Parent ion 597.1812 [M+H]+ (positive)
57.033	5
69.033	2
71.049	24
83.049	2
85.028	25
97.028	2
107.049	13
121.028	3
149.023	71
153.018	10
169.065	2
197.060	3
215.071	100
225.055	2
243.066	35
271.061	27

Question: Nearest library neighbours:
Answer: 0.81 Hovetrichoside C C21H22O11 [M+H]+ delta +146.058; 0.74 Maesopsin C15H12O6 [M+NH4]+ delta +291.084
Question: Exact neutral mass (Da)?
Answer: 596.1741
Question: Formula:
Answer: C27H32O15
Question: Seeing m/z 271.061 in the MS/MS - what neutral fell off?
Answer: C12H22O10
Question: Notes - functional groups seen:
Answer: ketone, phenol, alcohol, glycoside, benzene ring
Question: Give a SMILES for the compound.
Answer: CC1OC(OCC2OC(Oc3cc(O)cc4c3C(=O)C(O)(Cc3ccc(O)cc3)O4)C(O)C(O)C2O)C(O)C(O)C1O
Question: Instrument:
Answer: Orbitrap ID-X
Question: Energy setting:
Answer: 60% (normalized)
